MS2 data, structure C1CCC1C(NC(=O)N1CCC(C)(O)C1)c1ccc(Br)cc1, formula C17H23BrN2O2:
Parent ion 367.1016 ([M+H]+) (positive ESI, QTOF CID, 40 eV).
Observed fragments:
major, 30-100%: 168.9647. moderate, 5-30%: 84.0814,129.0700,144.0939. minor, 0-5%: 223.0118.
